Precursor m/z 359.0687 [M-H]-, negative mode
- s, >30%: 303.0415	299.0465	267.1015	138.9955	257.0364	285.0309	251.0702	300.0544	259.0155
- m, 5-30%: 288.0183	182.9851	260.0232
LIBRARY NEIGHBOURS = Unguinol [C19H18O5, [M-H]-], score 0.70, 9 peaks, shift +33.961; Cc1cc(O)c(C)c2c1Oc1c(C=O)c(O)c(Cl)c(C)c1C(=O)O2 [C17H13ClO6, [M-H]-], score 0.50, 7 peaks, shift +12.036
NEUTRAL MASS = 360.0765
FORMULA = C19H17ClO5
CLASS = Depsides and depsidones
NP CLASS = Polyketides; Aromatic polyketides
NAME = 2-Chlorounguinol
SMILES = CC=C(C)c1cc(O)c(C)c2c1Oc1cc(O)c(Cl)c(C)c1C(=O)O2
INSTRUMENT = Orbitrap ID-X
COLLISION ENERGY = NCE 60%
